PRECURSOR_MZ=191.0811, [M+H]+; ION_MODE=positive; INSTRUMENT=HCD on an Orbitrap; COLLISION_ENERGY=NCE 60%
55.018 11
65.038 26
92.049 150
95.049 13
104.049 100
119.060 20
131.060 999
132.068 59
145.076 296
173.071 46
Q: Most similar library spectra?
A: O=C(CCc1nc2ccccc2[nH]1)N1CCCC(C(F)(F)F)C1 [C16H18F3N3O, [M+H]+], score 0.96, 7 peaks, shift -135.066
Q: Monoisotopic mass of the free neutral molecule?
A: 190.0742
Q: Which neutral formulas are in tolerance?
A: C10H10N2O2 (-2.1 ppm), C5H11ClN6 (+2.4 ppm), C5H10F4N2O (+4.7 ppm)
Q: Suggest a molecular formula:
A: C10H10N2O2
Q: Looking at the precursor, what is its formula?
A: C10H11N2O2+
Q: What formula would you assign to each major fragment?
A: 173.071 C10H9N2O+, 145.076 C9H9N2+, 132.068 C8H8N2+, 131.060 C8H7N2+
Q: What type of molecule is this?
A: Organoheterocyclic compounds / Benzimidazoles
Q: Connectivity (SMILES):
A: n1c(CCC(=O)O)[nH]c2ccccc12
Q: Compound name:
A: Procodazole
